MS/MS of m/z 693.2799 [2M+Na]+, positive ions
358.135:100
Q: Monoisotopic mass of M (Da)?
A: 335.1445
Q: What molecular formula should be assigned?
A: C17H19F2N3O2
Q: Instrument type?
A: Bruker timsTOF Pro 2
Q: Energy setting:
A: 40 eV
Q: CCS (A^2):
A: 261.5
